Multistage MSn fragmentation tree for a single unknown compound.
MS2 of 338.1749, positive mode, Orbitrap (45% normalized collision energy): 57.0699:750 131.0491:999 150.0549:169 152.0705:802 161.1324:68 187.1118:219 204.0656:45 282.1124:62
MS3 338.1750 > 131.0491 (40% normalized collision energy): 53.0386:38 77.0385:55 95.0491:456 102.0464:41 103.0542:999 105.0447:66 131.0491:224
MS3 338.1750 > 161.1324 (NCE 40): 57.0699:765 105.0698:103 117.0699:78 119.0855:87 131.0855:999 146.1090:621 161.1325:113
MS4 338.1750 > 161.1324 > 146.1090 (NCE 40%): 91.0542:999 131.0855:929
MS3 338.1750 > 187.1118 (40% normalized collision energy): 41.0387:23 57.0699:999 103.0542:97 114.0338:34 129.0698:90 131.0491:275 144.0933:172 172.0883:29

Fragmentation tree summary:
C21H24NO3+ -(C12H17NO2)-> C9H7O+
C21H24NO3+ -(C9H7NO3)-> C12H17+ -(CH3)-> C11H14+
C21H24NO3+ -(C8H9NO2)-> C13H15O+
PRECURSOR_TYPE: [M+H]+
Assigned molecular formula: C21H23NO3
Write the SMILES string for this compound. CC(C)(C)c1ccc(C=CC(=O)Nc2ccc3c(c2)OCCO3)cc1
Any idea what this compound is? 3-(4-tert-butylphenyl)-N-(2,3-dihydro-1,4-benzodioxin-6-yl)prop-2-enamide
